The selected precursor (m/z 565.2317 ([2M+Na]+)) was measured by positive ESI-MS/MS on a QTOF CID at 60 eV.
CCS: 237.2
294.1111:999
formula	C16H17NO3
fragments	294.1111 C16H17NNaO3+
